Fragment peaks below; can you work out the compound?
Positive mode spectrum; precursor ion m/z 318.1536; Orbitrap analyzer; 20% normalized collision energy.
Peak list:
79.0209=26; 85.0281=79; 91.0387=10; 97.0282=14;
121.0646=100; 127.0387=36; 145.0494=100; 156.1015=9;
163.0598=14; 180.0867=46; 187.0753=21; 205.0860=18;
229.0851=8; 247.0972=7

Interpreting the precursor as [M+NH4]+ gives M = 318.1536 - 18.0338, i.e. 300.1198 Da.
My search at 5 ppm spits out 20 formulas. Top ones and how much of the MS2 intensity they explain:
C11H12N10O +0.7 ppm, 33%
C15H21FO3S +0.8 ppm, 56%
C14H20O7 -3.8 ppm, 84%
C18H20O2S +4.6 ppm, 51%
C9H17N8O2P -4.8 ppm, 60%
The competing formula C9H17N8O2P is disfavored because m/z 145.0494, explained by C14H20O7 as C6H9O4+, is not a subformula ion of it.
Result: C14H20O7 explains the most MS/MS signal at -3.8 ppm, RDBE 5.
Fragment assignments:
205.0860 C12H13O3+, loss of C2H11NO4
187.0753 C12H11O2+, loss of C2H13NO5
145.0494 C6H9O4+, loss of C8H15NO3
127.0387 C6H7O3+, loss of C8H17NO4
121.0646 C8H9O+, loss of C6H15NO6
97.0282 C5H5O2+, loss of C9H19NO5
85.0281 C4H5O2+, loss of C10H19NO5
Anyone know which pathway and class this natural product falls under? Shikimates and Phenylpropanoids; Phenylethanoids (C6-C2)
Solution: Icariside D2 (C14H20O7), SMILES OCCc1ccc(OC2OC(CO)C(O)C(O)C2O)cc1.
